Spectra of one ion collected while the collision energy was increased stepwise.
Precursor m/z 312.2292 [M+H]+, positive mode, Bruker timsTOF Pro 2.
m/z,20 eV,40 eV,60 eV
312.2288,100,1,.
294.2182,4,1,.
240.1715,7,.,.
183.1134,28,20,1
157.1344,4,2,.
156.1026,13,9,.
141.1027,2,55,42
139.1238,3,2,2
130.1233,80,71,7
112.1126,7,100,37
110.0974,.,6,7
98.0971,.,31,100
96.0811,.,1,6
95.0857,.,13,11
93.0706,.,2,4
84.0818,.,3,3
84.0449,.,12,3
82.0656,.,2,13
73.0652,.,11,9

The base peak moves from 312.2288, C16H30N3O3+, at the lowest energy to 98.0971, C6H12N+, at the highest.
FRAGMENTS	183.1134 C9H15N2O2+, 156.1026 C8H14NO2+, 141.1027 C7H13N2O+, 130.1233 C7H16NO+, 112.1126 C7H14N+, 98.0971 C6H12N+, 95.0857 C7H11+, 84.0449 C4H6NO+
FORMULA	C16H29N3O3
SMILES	CC(=O)N1CCC(CNC(=O)N2CC(C)OC(C)(C)C2)CC1
